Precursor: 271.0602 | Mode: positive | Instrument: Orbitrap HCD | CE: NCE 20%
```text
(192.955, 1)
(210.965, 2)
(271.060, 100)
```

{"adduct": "[M+H]+", "formula": "C15H10O5"}
